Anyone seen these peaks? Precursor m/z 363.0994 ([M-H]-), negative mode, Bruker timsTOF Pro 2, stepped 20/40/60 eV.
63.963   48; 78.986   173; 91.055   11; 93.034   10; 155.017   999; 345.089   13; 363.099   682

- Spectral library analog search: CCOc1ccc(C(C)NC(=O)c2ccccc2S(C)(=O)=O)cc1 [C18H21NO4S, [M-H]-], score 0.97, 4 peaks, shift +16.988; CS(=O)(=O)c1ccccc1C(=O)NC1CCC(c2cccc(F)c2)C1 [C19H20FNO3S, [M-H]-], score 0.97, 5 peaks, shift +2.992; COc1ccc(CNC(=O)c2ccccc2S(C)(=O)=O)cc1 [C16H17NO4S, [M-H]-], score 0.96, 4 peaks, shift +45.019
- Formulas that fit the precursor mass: C15H19F3N2O3S (-0.5 ppm), C12H20N4O7S (+3.9 ppm), C23H21ClS (+3.9 ppm), C10H23ClF2N6S2 (-4.2 ppm), C25H16O3 (-9.0 ppm); 129 CHNOPSFCl formulas within 10 ppm
- Predicted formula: C15H19F3N2O3S
- Parent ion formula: C15H18F3N2O3S-
- Major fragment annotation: 155.017 C7H7O2S-, 78.986 CH3O2S-, 63.963 O2S-
- Notes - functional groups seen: amide, sulfone, tertiary amine, benzene ring, piperidine, trifluoromethyl
- Any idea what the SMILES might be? CS(=O)(=O)c1ccccc1C(=O)NC1CCN(CC(F)(F)F)CC1
